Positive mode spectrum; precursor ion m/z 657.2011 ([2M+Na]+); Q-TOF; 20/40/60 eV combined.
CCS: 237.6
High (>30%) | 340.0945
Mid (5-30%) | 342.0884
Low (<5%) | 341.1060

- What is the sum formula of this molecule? C12H19N3O5S
- Propose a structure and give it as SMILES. CNS(=O)(=O)c1ccc(C(=O)NC(C)C(OC)OC)cn1
